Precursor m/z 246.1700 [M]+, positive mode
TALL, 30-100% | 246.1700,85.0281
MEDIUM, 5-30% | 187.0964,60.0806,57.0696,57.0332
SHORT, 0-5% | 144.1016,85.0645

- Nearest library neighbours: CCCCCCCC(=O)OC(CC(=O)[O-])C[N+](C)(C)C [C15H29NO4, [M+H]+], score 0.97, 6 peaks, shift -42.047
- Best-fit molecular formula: C12H24NO4+
- Diagnostic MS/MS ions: 85.0281 = acylcarnitine marker, 60.0806 = protonated trimethylamine, 57.0696 = butyl cation
- Substructures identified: carboxylic acid, ester, quaternary ammonium
- Library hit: isovaleryl-l-carnitine
- What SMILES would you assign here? CC(C)CC(=O)OC(CC(=O)O)C[N+](C)(C)C
- Taxa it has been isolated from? Panax ginseng
- Instrument: Orbitrap ID-X
- Which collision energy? merged NCE 20/30/60
